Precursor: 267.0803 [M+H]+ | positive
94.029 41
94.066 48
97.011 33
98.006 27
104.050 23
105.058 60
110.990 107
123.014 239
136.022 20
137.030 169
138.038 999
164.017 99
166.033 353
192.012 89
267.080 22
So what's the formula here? C12H14N2O3S
Calculate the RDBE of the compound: 7
Key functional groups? amide; alcohol; furan; thiazole
Which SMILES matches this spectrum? Cc1sc(-c2ccco2)nc1C(=O)NCCCO
Compound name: 2-(furan-2-yl)-N-(3-hydroxypropyl)-5-methyl-1,3-thiazole-4-carboxamide
Which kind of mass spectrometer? Bruker timsTOF Pro 2
Energy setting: 40 eV
Collision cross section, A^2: 157.6
